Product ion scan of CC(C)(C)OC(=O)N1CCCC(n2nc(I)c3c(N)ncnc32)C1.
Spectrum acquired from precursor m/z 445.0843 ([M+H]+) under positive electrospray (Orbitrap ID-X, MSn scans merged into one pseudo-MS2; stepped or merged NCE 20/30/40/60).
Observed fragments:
MODERATE (5-30%): m/z 56.0493 [C3H6N+] 445.0839 [C15H22IN6O2+]
INTENSE (>30%): m/z 84.0805 [C5H10N+] 108.0429 135.0537 [C5H5N5+] 261.9582 [C5H5IN5+] 345.0313 [C10H14IN6+] 389.0214 [C11H14IN6O2+]
